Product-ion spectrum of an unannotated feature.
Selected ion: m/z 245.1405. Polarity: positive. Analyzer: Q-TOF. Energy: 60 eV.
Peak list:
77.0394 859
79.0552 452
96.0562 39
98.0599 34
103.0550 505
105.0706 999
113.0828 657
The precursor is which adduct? [M+H]+. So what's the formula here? C13H16N4O. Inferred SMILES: Cc1nnc(NC(=O)C(C)c2ccccc2)n1C.
